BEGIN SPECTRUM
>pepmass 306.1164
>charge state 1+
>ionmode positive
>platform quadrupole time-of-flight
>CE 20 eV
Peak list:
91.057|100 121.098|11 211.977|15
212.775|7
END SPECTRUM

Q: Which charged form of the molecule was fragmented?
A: [M+H]+
Q: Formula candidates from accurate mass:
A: C16H19NO3S (+1.8 ppm), C17H12FN5 (+4.8 ppm), C12H19NO8 (-6.4 ppm), C13H23NO3S2 (-9.2 ppm); 37 CHNOPSFCl formulas within 10 ppm
Q: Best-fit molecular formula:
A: C16H19NO3S
Q: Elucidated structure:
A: CCOc1ccc(C(COC)NC(=O)c2ccsc2)cc1
